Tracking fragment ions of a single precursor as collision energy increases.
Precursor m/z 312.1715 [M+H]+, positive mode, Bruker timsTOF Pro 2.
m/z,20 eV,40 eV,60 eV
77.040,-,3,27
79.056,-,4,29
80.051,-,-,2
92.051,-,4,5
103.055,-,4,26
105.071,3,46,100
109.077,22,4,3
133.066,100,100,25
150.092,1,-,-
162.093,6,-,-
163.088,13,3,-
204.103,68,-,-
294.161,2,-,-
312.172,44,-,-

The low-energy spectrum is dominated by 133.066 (C9H9O+), the high-energy spectrum by 105.071 (C8H9+).
1. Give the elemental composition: C18H21N3O2
2. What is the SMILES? Cc1cc(C)cc(C(=O)NCCC(=O)NCc2cccnc2)c1
